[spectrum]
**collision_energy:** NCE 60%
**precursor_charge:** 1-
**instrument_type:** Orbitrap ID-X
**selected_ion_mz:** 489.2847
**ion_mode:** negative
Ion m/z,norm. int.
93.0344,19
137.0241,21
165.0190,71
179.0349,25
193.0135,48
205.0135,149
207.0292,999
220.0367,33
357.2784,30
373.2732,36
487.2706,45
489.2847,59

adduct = [M-H]-
formula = C28H42O7
name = Macrocarpal J
smiles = CC(C)CC(c1c(O)c(C=O)c(O)c(C=O)c1O)C1CCC(C)(O)C2CC(C(C)(C)O)CCC12C
main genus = Eucalyptus
